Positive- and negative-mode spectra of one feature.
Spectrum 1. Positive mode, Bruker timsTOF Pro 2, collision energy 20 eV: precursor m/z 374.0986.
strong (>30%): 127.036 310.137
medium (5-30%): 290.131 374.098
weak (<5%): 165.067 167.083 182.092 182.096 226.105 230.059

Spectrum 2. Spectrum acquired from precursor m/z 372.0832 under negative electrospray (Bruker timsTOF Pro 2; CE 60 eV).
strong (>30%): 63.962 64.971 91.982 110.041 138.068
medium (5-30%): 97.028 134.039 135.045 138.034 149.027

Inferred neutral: 373.0913 from 374.0986 as [M+H]+; 373.0905 from 372.0832 as [M-H]-
Question: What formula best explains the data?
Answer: C15H17F2N3O4S
Question: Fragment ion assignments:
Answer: from the [M-H]- precursor, 149.027 C5H9O3S-, 91.982 CH2NO2S-, 64.971 HO2S-, 63.962 O2S-
Question: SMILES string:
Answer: C1CC(CNS(=O)(=O)Cc2ccc(F)cc2F)OC1c1nc(C)no1
